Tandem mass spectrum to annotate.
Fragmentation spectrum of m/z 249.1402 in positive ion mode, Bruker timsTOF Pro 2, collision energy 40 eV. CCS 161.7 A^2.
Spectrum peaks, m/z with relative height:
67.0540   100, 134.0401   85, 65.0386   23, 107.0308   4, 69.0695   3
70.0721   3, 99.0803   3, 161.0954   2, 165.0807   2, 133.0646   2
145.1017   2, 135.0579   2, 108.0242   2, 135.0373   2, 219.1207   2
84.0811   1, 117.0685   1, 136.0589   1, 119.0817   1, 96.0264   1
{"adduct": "[M+H]+", "formula": "C14H17FN2O", "smiles": "COCC(NCc1ccc(F)c(C#N)c1)C1CC1", "name": "5-{[(1-cyclopropyl-2-methoxyethyl)amino]methyl}-2-fluorobenzonitrile"}
